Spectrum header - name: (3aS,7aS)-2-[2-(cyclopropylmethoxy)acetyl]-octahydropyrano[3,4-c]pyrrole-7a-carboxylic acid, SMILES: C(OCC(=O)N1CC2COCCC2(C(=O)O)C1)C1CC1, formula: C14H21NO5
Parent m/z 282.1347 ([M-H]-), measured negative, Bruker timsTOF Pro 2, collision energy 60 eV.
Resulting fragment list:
- +++ above 30% of base peak: 74.024; 128.073
- ++ 5-30%: 93.045; 97.066; 170.083
Ion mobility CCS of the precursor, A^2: 171.6
